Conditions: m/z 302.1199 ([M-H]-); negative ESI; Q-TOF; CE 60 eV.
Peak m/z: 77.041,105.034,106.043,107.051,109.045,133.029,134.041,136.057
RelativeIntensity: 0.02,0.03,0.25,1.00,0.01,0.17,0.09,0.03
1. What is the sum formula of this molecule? C17H18FNO3
2. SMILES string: c1(C(CNC(=O)Cc2ccccc2O)OC)ccc(F)cc1
